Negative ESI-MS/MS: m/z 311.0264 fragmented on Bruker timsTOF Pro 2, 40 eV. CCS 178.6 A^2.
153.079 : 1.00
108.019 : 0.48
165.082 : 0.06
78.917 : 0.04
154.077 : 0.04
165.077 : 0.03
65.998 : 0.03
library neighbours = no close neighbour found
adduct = [M-H]-
neutral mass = 312.0334
formula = C10H13BrN6O
precursor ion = C10H12BrN6O-
diagnostic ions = 78.917 = bromide
smiles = CN(C)C(=O)c1cn[nH]c1NCc1[nH]ncc1Br
